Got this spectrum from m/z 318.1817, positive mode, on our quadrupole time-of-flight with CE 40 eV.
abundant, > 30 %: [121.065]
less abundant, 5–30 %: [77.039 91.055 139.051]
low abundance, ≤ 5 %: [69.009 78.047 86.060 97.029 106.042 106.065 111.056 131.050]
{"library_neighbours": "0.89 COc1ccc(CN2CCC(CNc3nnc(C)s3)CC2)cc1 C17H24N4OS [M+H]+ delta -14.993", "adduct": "[M+H]+", "neutral_mass": "317.1739", "formula": "C17H23N3O3", "fragments": "139.051 C6H7N2O2+, 121.065 C8H9O+, 111.056 C5H7N2O+, 91.055 C7H7+, 77.039 C6H5+", "smiles": "COc1cccc(CNC(=O)CCCc2nc(C(C)C)no2)c1"}
